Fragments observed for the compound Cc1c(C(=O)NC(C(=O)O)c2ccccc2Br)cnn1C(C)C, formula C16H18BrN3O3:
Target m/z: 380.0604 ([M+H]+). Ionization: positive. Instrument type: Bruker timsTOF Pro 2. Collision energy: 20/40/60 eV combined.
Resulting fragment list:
83.061 5 C4H7N2+
109.040 55 C5H5N2O+
134.037 15 C6H4N3O+
151.087 4 C8H11N2O+
156.965 2 C6H6Br+
168.965 5 C7H6Br+
183.976 32 C7H7BrN+
212.955 3 C8H6BrO2+
274.981 4 C12H8BrN2O+
292.009 14 C12H11BrN3O+
338.014 55 C13H13BrN3O3+
380.061 100 C16H19BrN3O3+
Ion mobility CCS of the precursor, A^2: 185.0
